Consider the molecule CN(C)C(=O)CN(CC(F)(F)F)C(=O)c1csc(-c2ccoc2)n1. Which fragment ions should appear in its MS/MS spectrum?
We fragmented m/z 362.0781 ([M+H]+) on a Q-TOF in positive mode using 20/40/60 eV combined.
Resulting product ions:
BIG PEAKS [>30%] | 177.9960 [C8H4NO2S+]; 289.0262 [C11H8F3N2O2S+]; 317.0208 [C12H8F3N2O3S+]
MID-SIZE PEAKS [5-30%] | 106.0290; 150.0012 [C7H4NOS+]; 179.9921
SMALL PEAKS [<5%] | 122.0060 [C6H4NS+]
